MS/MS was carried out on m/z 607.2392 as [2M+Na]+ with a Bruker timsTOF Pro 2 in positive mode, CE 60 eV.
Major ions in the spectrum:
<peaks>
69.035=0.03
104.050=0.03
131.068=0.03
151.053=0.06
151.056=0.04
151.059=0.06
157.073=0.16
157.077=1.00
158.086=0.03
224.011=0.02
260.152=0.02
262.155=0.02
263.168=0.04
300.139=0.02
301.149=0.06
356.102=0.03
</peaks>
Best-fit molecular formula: C15H20N2O2S. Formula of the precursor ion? C30H40N4NaO4S2+. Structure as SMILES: CC(C)CCS(=O)(=O)Cc1cnn(-c2ccccc2)c1. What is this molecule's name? 4-[(3-methylbutanesulfonyl)methyl]-1-phenyl-1H-pyrazole.
